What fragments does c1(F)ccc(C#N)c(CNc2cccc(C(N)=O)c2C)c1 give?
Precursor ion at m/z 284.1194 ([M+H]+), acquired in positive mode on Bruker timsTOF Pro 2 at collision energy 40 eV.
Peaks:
105.058, 43 "C7H7N+"
106.065, 38 "C7H8N+"
107.073, 100 "C7H9N+"
133.052, 21 "C8H7NO+"
135.048, 23 "C8H6FN+"
224.076, 34 "C14H9FN2+"
238.090, 25 "C15H11FN2+"
239.098, 54 "C15H12FN2+"
